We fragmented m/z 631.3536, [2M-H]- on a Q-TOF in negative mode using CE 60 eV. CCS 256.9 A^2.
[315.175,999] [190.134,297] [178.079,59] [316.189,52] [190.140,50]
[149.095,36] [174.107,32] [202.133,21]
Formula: C16H21FN6
How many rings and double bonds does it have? 9
What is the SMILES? CC(C)c1n[nH]c(C2CN(c3cc(F)ncn3)CC2C2CC2)n1
